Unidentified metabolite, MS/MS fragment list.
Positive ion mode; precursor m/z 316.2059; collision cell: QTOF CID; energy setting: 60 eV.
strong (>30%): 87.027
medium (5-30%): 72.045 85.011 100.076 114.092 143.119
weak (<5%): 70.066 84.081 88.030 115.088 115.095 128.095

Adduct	[M+H]+
Formula	C15H29N3O2S
Smiles	CCN(CC)C(=O)N(CCN1CCOCC1)C1CCSC1
